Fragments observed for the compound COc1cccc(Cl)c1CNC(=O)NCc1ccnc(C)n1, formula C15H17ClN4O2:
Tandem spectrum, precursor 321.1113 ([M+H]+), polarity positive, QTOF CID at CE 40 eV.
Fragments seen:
80.0505 7
81.0457 2 C4H5N2+
83.0613 14
89.0393 3 C7H5+
91.0547 5 C7H7+
95.0610 42 C5H7N2+
97.0766 18
107.0610 54 C6H7N2+
122.0718 63 C6H8N3+
124.0875 100 C6H10N3+
125.0158 53 C7H6Cl+
127.0312 12 C7H8Cl+
150.0669 77 C7H8N3O+
155.0265 63 C8H8ClO+
CCS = 173.3
